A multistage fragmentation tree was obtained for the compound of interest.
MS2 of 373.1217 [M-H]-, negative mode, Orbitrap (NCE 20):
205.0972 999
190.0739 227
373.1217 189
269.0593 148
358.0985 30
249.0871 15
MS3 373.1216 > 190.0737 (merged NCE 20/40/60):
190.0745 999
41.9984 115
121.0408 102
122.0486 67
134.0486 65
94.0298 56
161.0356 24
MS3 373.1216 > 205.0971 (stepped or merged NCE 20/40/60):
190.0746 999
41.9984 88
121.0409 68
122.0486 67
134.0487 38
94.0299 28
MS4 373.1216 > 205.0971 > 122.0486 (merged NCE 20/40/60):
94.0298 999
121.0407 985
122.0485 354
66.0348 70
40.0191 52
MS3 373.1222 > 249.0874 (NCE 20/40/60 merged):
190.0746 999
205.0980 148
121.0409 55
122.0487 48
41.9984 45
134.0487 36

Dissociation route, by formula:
C19H21N2O4S- -(C9H11O2S)-> C10H10N2O2-
C19H21N2O4S- -(C8H8O2S)-> C11H13N2O2-
- Determine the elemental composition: C19H22N2O4S
- 2D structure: c1(NS(=O)(=O)CCc2ccccc2)ccc(OC)c(N2CCCC2=O)c1
